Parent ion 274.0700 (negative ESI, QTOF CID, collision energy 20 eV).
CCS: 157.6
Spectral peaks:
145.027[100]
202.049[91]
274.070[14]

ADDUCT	[M-H]-
FORMULA	C12H12F3NO3
SMILES	CN(CCC(=O)O)C(=O)c1ccccc1C(F)(F)F
NAME	3-{N-methyl-1-[2-(trifluoromethyl)phenyl]formamido}propanoic acid
